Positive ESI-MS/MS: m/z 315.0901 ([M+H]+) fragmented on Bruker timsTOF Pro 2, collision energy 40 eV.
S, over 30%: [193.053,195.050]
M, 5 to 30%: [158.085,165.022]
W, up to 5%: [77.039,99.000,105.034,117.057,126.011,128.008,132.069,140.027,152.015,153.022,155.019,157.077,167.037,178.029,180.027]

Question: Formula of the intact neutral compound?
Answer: C17H15ClN2O2
Question: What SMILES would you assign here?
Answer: CC(OC(=O)c1ccccc1)c1nc2cc(Cl)ccc2n1C
